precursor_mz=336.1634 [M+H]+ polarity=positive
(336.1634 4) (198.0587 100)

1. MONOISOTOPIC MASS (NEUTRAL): 335.1558
2. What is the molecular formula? C16H19F2N5O
3. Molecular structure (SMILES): FC(F)c1nnc2ccc(N3CC4(CCOCC4)C3C3CC3)nn12
4. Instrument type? Orbitrap ID-X
5. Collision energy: NCE 30%
